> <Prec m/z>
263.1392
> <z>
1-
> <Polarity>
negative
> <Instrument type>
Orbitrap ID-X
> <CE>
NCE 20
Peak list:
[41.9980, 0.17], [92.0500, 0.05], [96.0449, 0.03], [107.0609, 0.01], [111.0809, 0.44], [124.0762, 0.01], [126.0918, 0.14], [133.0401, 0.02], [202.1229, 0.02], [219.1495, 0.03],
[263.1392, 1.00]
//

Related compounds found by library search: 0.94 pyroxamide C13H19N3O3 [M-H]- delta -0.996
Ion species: [M-H]-
Which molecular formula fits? C14H20N2O3
What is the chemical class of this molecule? Benzenoids > Benzene and substituted derivatives
Biosynthetic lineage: Amino acids and Peptides / Small peptides
Proposed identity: Vorinostat
SMILES: O=C(CCCCCCC(=O)Nc1ccccc1)NO
Taxonomic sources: Humicola fuscoatra
